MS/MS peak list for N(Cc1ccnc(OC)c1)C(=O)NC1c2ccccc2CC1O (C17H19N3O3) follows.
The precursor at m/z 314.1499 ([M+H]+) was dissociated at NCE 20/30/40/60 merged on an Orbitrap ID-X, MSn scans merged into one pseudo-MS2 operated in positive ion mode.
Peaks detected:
63.0229:30[C5H3+] 123.0678:13[C7H9NO+] 133.0648:17[C9H9O+] 137.0710:11[C7H9N2O+] 151.0502:26[C7H7N2O2+] 165.0659:100[C8H9N2O2+] 182.0926:13[C8H12N3O2+] 314.1501:25[C17H20N3O3+]
